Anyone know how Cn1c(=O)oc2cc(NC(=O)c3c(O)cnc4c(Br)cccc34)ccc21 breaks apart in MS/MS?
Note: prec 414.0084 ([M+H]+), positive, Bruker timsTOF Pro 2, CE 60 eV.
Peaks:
92.050 (4, C6H6N+), 115.042 (11, C8H5N+), 127.042 (7, C9H5N+), 143.037 (15, C9H5NO+), 165.066 (2, C8H9N2O2+), 166.950 (4), 193.960 (31, C8H5BrN+), 205.961 (60, C9H5BrN+), 221.955 (100, C9H5BrNO+), 249.951 (13, C10H5BrNO2+), 368.005 (2, C17H11BrN3O2+)
CCS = 190.6
